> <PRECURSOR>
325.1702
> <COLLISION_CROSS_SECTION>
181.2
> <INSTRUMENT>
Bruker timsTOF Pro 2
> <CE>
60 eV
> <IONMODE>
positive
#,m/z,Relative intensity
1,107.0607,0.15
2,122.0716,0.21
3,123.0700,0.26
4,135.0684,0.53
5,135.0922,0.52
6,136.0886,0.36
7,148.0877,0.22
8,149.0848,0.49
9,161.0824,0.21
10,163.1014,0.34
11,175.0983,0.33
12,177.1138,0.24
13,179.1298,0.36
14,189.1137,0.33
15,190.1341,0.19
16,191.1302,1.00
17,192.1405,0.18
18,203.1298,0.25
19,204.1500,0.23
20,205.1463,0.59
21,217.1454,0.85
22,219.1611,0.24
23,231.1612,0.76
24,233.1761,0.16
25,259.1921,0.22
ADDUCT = [M+H]+
FORMULA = C15H24N4O2S
GROUPS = aniline nitrogen, piperidine, pyrimidine
SMILES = CC1CCCN(c2cc(N3CCS(=O)(=O)C(C)C3)ncn2)C1
